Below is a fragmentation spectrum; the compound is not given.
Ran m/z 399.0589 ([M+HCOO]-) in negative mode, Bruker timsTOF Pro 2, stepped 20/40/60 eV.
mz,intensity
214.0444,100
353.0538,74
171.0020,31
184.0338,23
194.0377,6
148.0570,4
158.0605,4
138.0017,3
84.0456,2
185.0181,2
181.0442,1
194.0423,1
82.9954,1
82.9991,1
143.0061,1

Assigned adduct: [M+HCOO]-. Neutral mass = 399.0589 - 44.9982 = 354.0607 Da.
Mass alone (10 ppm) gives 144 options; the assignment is C16H16ClFN2O2S, error +0.5 ppm, RDBE 9.
Assign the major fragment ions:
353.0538 C16H15ClFN2O2S-, loss of formic acid from the adduct (CH2O2)
214.0444 C10H10ClFNO-, loss of C7H7NO3S
194.0377 C10H9ClNO-, loss of C7H8FNO3S
184.0338 C9H8ClFN-, loss of C8H9NO4S
148.0570 C9H7FN-, loss of C8H10ClNO4S
Formula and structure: C16H16ClFN2O2S; O=C(NCc1cccs1)N1CCOC(c2ccc(F)c(Cl)c2)C1
